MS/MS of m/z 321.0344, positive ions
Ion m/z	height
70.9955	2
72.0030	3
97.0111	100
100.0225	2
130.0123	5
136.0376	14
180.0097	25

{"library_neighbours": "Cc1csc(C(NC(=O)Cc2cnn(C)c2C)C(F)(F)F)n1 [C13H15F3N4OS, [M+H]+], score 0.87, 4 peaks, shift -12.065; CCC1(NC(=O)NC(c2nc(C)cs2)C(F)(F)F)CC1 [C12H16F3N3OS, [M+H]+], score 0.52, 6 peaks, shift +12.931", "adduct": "[M+H]+", "candidate_formulas": "C12H11F3N2OS2 (+2.0 ppm), C12H6F2N6OS (-6.4 ppm), C13H12F3O2PS (+7.3 ppm), C22H8OS (-7.7 ppm); 91 CHNOPSFCl formulas within 10 ppm", "formula": "C12H11F3N2OS2", "fragments": "180.0097 C6H5F3NS+; 97.0111 C5H5S+", "smiles": "C(=O)(Cc1cccs1)NC(c1nc(C)cs1)C(F)(F)F", "instrument": "Bruker timsTOF Pro 2", "collision_energy": "60 eV", "ccs": "161.2"}
